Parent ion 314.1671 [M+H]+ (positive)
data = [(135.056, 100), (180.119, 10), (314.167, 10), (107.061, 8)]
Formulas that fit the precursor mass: C9H23N5O7 (+0.2 ppm), C18H20FN3O (+2.5 ppm), C21H19N3 (+6.1 ppm), C14H26ClF2NO2 (-7.0 ppm); 27 CHNOPSFCl formulas within 10 ppm
Predicted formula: C18H20FN3O
Write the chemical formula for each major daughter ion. 180.119 C11H15FN+; 135.056 C7H7N2O+; 107.061 C6H7N2+
What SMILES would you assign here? O=C(CCc1ccncn1)N1CCCCC1c1ccc(F)cc1
Name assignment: 1-[2-(4-fluorophenyl)piperidin-1-yl]-3-(pyrimidin-4-yl)propan-1-one
Which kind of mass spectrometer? Bruker timsTOF Pro 2
Which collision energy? 20 eV
CCS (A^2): 175.8
